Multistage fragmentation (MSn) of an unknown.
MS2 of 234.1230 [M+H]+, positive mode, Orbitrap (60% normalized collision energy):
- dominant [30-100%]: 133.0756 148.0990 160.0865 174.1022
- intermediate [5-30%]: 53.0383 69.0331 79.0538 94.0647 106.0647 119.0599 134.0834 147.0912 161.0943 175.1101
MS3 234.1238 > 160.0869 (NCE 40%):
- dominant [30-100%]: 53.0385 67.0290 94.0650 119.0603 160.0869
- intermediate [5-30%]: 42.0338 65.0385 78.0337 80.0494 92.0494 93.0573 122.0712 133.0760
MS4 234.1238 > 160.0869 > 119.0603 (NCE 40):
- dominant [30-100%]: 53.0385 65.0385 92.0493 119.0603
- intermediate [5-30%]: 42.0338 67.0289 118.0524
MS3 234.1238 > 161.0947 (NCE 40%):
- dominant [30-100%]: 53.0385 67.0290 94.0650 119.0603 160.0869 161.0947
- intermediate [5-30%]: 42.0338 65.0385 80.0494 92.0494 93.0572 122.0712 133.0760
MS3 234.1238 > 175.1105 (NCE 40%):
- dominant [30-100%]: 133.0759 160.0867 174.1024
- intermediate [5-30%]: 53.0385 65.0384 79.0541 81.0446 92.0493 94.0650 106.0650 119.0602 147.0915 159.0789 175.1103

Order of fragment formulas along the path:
C12H16N3O2+ -(C3H6O2)-> C9H10N3+ -(C2H3N)-> C7H7N2+
C12H16N3O2+ -(C3H5O2)-> C9H11N3+
C12H16N3O2+ -(C2H3O2)-> C10H13N3+
1. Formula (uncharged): C12H15N3O2
2. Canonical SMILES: Cc1cc2nc(C)c(CCC(=O)O)c(C)n2n1
